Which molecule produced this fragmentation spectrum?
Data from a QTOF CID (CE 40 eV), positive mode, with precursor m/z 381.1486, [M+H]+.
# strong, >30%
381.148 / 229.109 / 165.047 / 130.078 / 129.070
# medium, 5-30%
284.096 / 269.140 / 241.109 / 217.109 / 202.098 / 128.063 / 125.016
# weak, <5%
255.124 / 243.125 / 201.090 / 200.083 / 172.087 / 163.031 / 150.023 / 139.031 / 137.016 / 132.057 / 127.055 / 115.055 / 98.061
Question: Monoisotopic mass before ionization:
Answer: 380.1404
Question: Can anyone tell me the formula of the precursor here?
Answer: C21H22ClN4O+
Question: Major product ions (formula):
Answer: 269.140 C15H17N4O+; 241.109 C13H13N4O+; 229.109 C12H13N4O+; 217.109 C11H13N4O+; 165.047 C10H10Cl+; 130.078 C10H10+; 129.070 C10H9+; 125.016 C7H6Cl+
Question: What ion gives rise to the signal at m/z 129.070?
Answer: C10H9+
Question: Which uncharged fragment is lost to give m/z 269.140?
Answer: C6H5Cl
Question: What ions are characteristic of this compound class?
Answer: 125.016 = chlorobenzyl
Question: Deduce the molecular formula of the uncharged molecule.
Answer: C21H21ClN4O
Question: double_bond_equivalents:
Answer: 13
Question: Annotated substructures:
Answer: aniline nitrogen, benzene ring, pyridine, pyrrolidine, pyrimidine, aryl chloride
Question: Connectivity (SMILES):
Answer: CCc1cc(=O)[nH]c(-c2ccc(N3CCCC3c3ccc(Cl)cc3)nc2)n1
